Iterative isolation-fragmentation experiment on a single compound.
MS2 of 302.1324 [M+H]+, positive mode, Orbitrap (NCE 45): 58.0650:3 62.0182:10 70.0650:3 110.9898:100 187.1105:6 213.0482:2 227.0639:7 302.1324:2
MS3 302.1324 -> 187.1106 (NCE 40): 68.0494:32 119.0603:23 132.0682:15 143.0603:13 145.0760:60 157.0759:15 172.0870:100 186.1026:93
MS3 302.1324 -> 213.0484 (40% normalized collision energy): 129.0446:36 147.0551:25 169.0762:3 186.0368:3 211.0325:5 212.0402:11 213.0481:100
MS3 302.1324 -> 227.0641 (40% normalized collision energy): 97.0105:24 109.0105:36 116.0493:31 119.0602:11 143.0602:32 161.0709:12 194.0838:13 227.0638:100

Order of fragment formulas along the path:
C16H20N3OS+ -(C5H7OS)-> C11H13N3+
C16H20N3OS+ -(C4H11NO)-> C12H9N2S+
C16H20N3OS+ -(C3H9NO)-> C13H11N2S+
Q: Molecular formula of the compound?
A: C16H19N3OS
Q: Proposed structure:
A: CN1CCN(c2ccccc2NC(=O)c2cccs2)CC1
